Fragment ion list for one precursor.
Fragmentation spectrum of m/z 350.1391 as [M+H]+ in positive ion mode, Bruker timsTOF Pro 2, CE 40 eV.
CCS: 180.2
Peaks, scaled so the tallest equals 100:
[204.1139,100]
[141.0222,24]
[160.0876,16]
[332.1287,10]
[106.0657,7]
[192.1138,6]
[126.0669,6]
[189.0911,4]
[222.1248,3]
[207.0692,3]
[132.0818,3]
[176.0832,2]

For [M+H]+ the neutral molecule weighs 350.1391 - 1.0073 = 349.1318.
Mass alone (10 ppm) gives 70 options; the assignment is C16H20ClN5O2, error +3.6 ppm, RDBE 9.
Annotated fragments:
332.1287 C16H19ClN5O+, loss of water (H2O)
204.1139 C11H14N3O+, loss of C5H7ClN2O
192.1138 C10H14N3O+, loss of C6H7ClN2O
160.0876 C9H10N3+, loss of C7H11ClN2O2
141.0222 C6H6ClN2+, loss of C10H15N3O2
Substructures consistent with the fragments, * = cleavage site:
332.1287 *C1CC(c2nnc3n2CCOC3)CC1CNc1ccc(Cl)cn1
204.1139 *CC1CC(c2nnc3n2CCOC3)CC1*
192.1138 *C1CC(c2nnc3n2CCOC3)CC1*
141.0222 *CNc1ccc(Cl)cn1
All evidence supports C16H20ClN5O2 with the connectivity C1(c2nnc3n2CCOC3)CC(O)C(CNc2ccc(Cl)cn2)C1.
